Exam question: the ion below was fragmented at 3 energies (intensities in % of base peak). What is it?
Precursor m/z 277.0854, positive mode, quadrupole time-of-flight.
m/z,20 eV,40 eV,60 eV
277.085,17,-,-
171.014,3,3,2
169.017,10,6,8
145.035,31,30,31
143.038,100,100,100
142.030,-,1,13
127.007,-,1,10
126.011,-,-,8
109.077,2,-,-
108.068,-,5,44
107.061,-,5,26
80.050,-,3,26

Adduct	[M+H]+
Formula	C13H13ClN4O
Smiles	Cc1nccc(NC(=O)NCc2ccncc2)c1Cl
